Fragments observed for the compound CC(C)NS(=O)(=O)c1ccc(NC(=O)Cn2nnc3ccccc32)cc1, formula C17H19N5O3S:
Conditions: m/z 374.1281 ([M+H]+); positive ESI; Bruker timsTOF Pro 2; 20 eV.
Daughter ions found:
# ABUNDANT (30-100%)
134.0604 [C8H8NO+] / 315.0553 [C14H11N4O3S+] / 318.1277 / 346.1224 / 374.1286 [C17H20N5O3S+]
# LESS ABUNDANT (5-30%)
132.0449 [C8H6NO+] / 227.0850 [C10H15N2O2S+]
